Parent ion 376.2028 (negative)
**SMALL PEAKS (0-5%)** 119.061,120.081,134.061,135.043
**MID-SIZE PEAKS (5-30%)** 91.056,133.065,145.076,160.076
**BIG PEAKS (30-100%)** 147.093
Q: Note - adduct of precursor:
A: [M-H]-
Q: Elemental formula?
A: C23H27N3O2
Q: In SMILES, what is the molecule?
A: Cc1ccc(C(=O)N2CCCC(C(=O)Nc3cc4c(cn3)CCCC4)C2)cc1
Q: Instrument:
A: Bruker timsTOF Pro 2
Q: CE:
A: 60 eV
Q: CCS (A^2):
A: 203.1
